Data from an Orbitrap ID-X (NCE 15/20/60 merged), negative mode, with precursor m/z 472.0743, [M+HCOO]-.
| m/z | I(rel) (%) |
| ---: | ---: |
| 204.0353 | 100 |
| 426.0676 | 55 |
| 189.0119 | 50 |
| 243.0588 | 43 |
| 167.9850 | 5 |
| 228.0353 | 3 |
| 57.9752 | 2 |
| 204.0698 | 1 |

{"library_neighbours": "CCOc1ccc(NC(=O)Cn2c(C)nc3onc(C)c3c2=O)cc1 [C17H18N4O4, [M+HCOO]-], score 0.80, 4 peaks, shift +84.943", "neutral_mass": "427.0757", "formula": "C21H18ClN3O3S", "smiles": "COc1ccc(-c2cn3c(CC(=O)Nc4ccc(OC)c(Cl)c4)csc3n2)cc1"}
